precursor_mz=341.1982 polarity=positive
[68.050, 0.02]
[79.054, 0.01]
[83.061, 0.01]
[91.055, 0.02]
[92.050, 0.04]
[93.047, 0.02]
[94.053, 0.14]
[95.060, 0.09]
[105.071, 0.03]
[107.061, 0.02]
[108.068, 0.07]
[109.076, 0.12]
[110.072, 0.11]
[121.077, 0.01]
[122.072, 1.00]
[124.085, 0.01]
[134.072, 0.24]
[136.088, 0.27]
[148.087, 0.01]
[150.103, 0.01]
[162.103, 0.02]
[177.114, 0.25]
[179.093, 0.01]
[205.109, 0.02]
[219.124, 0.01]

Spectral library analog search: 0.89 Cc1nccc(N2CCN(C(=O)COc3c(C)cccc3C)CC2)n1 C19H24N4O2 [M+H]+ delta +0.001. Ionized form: [M+H]+. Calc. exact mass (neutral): 340.1899. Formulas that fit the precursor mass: C12H24N10S (+0.9 ppm), C19H24N4O2 (+2.9 ppm), C13H26F2N4O4 (-3.8 ppm); 36 CHNOPSFCl formulas within 10 ppm. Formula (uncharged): C19H24N4O2. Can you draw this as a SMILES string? Cc1cc(C)cc(OCC(=O)N2CCN(c3cc(C)ncn3)CC2)c1. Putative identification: 2-(3,5-dimethylphenoxy)-1-[4-(6-methylpyrimidin-4-yl)piperazin-1-yl]ethan-1-one. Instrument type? Bruker timsTOF Pro 2. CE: 60 eV. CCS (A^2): 177.4.
